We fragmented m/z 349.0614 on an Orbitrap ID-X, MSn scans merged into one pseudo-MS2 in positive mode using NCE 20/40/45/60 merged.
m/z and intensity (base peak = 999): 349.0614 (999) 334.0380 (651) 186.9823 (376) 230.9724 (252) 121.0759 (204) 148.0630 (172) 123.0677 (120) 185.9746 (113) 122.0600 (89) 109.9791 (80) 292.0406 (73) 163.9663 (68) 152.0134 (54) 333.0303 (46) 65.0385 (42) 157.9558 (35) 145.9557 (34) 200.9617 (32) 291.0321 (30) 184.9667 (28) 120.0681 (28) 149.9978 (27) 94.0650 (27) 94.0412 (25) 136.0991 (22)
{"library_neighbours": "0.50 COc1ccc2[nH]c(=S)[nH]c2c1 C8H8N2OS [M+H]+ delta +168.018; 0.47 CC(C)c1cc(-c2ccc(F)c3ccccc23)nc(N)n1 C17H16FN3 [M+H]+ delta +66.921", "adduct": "[M+H]+", "formula": "C16H14Cl2N4O", "neutral_losses": "CH3 (a methyl radical) to 334.0380", "groups": "amide, aniline nitrogen, benzene ring, pyridine, imidazole, aryl chloride", "smiles": "CN(C)c1ccc(NC(=O)c2cn3cc(Cl)cc(Cl)c3n2)cc1"}
